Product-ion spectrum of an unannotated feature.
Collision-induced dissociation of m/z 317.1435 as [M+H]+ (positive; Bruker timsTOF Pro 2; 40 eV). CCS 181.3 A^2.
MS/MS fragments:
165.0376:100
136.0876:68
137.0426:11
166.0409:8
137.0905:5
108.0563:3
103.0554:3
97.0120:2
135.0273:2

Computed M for [M+H]+: 317.1435 - 1.0073 = 316.1362
Mass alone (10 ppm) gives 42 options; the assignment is C16H20N4OS, error +1.4 ppm, RDBE 9.
Here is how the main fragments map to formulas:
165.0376 C9H9OS+, loss of C7H12N4
137.0426 C8H9S+, loss of C8H12N4O
136.0876 C7H10N3+, loss of C9H11NOS
Proposed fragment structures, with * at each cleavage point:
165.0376 *C(=O)c1csc2c1CCCC2
137.0426 *c1csc2c1CCCC2
136.0876 *CCc1nnc2n1CCC2
ID: O=C(NCCc1nnc2n1CCC2)c1csc2c1CCCC2  FORMULA: C16H20N4OS
